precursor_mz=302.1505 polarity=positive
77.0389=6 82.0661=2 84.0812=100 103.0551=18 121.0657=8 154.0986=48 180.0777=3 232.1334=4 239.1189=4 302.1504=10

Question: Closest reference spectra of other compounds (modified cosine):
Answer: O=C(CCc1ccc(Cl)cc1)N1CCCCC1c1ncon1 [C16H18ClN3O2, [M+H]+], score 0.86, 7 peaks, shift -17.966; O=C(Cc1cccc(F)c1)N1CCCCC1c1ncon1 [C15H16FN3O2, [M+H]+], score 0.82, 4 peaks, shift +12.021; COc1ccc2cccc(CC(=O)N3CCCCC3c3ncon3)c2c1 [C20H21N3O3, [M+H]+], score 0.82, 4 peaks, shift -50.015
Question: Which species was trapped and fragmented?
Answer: [M+H]+
Question: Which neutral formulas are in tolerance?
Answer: C10H25Cl2N5O (-1.3 ppm), C13H20FN3O4 (-1.9 ppm), C16H19N3O3 (+1.9 ppm), C10H24ClN3O5 (+9.2 ppm); 30 CHNOPSFCl formulas within 10 ppm
Question: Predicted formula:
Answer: C16H19N3O3
Question: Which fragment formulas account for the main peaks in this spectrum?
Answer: 232.1334 C14H18NO2+, 180.0777 C8H10N3O2+, 154.0986 C7H12N3O+, 121.0657 C8H9O+, 103.0551 C8H7+, 84.0812 C5H10N+, 77.0389 C6H5+
Question: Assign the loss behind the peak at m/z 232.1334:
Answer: C2H2N2O
Question: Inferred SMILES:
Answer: O=C(C(O)Cc1ccccc1)N1CCCCC1c1ncon1
Question: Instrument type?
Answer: Bruker timsTOF Pro 2
Question: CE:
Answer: 20/40/60 eV combined
Question: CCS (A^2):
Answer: 167.0
